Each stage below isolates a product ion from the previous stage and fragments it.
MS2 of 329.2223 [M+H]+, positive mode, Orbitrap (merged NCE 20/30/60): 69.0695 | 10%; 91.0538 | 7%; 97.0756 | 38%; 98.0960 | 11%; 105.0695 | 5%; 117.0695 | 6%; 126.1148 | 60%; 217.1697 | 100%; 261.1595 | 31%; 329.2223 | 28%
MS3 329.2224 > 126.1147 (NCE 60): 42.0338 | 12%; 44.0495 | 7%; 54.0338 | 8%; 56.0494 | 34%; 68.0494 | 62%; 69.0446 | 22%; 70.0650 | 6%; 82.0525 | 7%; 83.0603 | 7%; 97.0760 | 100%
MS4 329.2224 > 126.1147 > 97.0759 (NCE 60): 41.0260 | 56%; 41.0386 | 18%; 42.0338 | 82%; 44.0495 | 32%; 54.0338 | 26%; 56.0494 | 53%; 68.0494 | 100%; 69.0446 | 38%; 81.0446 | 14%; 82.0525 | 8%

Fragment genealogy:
C20H29N2O2+ -(C13H15O2)-> C7H14N2+ -(C2H5)-> C5H9N2+
- Top-ranked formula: C20H28N2O2
- Propose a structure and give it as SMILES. O=C(OC1CCCC1)N1CCN(C2CC2)CC1Cc1ccccc1
